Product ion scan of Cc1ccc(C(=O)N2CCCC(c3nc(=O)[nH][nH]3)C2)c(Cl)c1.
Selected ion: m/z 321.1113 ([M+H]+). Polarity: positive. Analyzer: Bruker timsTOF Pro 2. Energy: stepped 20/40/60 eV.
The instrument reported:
large, over 30%: 125.0153	153.0107
medium, 5 to 30%: 89.0392	321.1132
small, up to 5%: 90.0469	98.9992
CCS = 171.1
